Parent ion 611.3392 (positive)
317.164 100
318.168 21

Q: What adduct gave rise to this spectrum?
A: [2M+Na]+
Q: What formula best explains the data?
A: C16H23FN2O2
Q: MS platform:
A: Bruker timsTOF Pro 2
Q: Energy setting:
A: 40 eV
Q: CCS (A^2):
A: 243.4
